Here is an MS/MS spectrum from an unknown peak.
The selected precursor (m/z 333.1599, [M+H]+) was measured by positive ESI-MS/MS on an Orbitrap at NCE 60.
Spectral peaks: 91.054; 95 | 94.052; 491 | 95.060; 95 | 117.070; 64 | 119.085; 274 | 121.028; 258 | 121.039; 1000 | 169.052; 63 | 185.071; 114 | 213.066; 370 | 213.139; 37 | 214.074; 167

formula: C21H20N2O2
smiles: CCc1ccccc1COc1ccccc1C(=O)Nc1cccnc1
name: Ly93
